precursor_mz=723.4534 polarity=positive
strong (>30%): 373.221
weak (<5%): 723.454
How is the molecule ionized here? [2M+Na]+
Neutral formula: C18H30N4O3
Major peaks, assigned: 373.221 C18H30N4NaO3+
Which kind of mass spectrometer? Bruker timsTOF Pro 2
Which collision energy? 20 eV
Collision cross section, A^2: 283.7
